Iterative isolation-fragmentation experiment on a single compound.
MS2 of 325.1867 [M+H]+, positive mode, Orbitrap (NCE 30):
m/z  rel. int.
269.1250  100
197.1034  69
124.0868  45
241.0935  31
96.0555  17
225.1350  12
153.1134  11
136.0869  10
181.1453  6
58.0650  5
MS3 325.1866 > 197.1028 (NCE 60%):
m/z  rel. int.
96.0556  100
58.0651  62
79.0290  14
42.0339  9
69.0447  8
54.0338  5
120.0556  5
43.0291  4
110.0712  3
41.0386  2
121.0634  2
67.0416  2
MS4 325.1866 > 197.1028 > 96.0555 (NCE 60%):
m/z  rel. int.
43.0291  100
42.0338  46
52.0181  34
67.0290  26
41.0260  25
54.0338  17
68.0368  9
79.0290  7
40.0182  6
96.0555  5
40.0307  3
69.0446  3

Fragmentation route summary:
C15H25N4O4+ -(C7H12O2)-> C8H13N4O2+ -(C4H7NO2)-> C4H6N3+
Formula: C15H24N4O4
Smiles: CC1(C)c2c(c(N)nn2C(=O)OCC)CN1C(=O)OC(C)(C)C
